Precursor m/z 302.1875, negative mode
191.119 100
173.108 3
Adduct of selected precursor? [M-H]-
Neutral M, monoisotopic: 303.1947
Q: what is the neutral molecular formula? C17H25N3O2
Annotation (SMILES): Cc1cc(C)c(NC(=O)CNC(=O)NC2CCCC2)c(C)c1
Instrument: Bruker timsTOF Pro 2
CE: 20 eV
CCS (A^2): 179.1
